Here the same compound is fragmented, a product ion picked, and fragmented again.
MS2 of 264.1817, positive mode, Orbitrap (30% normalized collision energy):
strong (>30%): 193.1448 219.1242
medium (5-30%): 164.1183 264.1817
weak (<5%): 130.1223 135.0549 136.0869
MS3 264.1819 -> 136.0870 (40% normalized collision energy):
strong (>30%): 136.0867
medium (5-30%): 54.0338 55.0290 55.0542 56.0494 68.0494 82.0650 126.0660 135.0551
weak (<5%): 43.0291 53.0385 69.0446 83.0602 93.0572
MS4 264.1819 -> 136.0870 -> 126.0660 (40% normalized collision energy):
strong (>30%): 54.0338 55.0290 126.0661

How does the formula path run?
C13H22N5O+ -(C6H12N2O)-> C7H10N3+
Precursor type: [M+H]+. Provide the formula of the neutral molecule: C13H21N5O. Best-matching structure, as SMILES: CCNC(=O)N1CCCC(c2nnc3n2CCC3)C1.
